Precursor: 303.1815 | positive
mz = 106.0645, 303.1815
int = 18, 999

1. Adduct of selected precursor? [M+H]+
2. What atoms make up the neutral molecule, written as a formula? C16H22N4O2
3. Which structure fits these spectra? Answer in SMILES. n12cc(C(C)(C)C)nc1ccc(C(=O)NCC1CCCO1)n2
4. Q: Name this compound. 2-tert-butyl-N-[(oxolan-2-yl)methyl]imidazo[1,2-b]pyridazine-6-carboxamide
5. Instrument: Orbitrap ID-X
6. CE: NCE 20%
